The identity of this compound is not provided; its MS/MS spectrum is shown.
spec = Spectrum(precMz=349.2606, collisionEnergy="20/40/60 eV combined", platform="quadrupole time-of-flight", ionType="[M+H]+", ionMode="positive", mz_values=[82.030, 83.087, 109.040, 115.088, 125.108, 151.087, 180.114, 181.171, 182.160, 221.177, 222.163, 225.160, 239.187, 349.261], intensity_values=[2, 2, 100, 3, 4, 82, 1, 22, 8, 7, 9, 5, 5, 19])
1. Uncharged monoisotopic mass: 348.2525
2. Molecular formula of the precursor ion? C19H33N4O2+
3. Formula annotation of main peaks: 181.171 C11H21N2+; 151.087 C8H11N2O+; 109.040 C5H5N2O+
4. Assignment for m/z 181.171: C11H21N2+
5. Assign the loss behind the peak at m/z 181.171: C8H12N2O2
6. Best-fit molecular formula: C19H32N4O2
7. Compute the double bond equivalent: 6
8. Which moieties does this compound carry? amide; pyrazole
9. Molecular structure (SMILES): Cc1nn(C(C)C)cc1C(=O)NC(C)C(C)NC(=O)C1CCCCC1
10. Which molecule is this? N-(3-{[3-methyl-1-(propan-2-yl)-1H-pyrazol-4-yl]formamido}butan-2-yl)cyclohexanecarboxamide
